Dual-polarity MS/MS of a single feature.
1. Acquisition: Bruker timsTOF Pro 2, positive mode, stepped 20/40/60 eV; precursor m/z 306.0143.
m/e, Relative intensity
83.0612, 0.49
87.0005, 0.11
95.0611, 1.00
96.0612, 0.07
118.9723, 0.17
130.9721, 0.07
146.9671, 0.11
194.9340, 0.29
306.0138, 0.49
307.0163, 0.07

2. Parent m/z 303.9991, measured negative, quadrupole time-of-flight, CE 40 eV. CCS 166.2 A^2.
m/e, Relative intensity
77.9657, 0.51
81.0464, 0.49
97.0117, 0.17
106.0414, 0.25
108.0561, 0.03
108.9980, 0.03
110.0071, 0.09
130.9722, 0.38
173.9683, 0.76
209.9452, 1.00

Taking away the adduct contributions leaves 305.0070 from 306.0143 as [M+H]+; 305.0064 from 303.9991 as [M-H]-.
State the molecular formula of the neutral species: C10H12ClN3O2S2. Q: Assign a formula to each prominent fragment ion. from the [M-H]- precursor, 209.9452 C5H5ClNO2S2-, 173.9683 C5H4NO2S2-, 130.9722 C5H4ClS-, 81.0464 C4H5N2-, 77.9657 NO2S-. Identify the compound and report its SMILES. Cc1cc(S(=O)(=O)NCc2c[nH]nc2C)sc1Cl.
